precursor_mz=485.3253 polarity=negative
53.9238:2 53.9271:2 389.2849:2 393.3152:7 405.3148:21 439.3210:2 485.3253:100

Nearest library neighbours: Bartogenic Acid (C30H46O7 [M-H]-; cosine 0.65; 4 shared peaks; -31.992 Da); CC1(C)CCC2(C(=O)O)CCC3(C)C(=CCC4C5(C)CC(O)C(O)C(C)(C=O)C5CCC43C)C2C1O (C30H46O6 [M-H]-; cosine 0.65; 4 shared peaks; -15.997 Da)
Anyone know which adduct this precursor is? [M-H]-
Which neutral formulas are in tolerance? C21H45F3N6OS (-0.4 ppm), C34H46S (+1.1 ppm), C26H47F5S (+1.5 ppm), C20H43N10O2P (+3.6 ppm), C30H46O5 (-4.0 ppm); 38 CHNOPSFCl formulas within 5 ppm
Provide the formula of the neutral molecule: C30H46O5
Annotate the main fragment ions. 405.3148 C29H41O-, 393.3152 C28H41O-
Class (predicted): Triterpenoids
Annotated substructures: carboxylic acid; aldehyde; alcohol
Inferred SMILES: C12=CCC3C4(C)CCC(O)C(C)(C=O)C4CCC3(C)C1(C)CC(O)C1(C(=O)O)CCC(C)(C)CC21
Which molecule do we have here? Quillaic acid
Instrument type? Orbitrap ID-X, MSn scans merged into one pseudo-MS2
CE: stepped or merged NCE 20/40/45/60
